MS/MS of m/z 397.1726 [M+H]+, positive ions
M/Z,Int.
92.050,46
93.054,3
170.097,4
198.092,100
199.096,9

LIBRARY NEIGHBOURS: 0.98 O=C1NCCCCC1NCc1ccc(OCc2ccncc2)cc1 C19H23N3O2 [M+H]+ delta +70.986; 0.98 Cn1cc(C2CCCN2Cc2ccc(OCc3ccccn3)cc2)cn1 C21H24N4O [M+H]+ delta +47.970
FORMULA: C23H22F2N2O2
PRECURSOR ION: C23H23F2N2O2+
SMILES: Fc1ccc(C2CN(Cc3ccc(OCc4ccncc4)cc3)CCO2)c(F)c1
INSTRUMENT: Bruker timsTOF Pro 2
COLLISION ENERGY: 20/40/60 eV combined
CCS: 199.1
